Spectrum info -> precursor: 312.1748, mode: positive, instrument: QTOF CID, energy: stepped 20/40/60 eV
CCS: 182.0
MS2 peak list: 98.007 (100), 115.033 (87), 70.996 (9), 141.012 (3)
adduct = [M+H]+
formula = C15H25N3O2S
smiles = CCC(CC)C1CC(NC(=O)NCc2cscn2)CCO1
